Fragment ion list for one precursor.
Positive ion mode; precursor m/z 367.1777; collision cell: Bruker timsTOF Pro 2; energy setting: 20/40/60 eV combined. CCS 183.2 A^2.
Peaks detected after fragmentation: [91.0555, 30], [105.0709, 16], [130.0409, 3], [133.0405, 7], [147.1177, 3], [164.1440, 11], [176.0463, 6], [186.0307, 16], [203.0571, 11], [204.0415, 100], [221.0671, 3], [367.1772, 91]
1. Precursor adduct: [M+H]+
2. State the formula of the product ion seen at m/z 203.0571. C9H7N4O2+
3. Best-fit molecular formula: C20H22N4O3
4. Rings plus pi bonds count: 12
5. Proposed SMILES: Cc1cc(C(=O)NCC(C)(C)Cc2ccccc2)nc2nc(O)[nH]c(=O)c12
